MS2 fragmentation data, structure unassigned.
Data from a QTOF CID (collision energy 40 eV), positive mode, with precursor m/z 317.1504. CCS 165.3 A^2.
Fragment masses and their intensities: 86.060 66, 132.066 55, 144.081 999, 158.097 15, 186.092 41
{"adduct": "[M+H]+", "formula": "C17H20N2O4", "groups": "carboxylic acid, amide, benzene ring, indole, morpholine", "name": "4-[3-(5-methyl-1H-indol-3-yl)propanoyl]morpholine-2-carboxylic acid", "smiles": "Cc1ccc2[nH]cc(CCC(=O)N3CCOC(C(=O)O)C3)c2c1"}
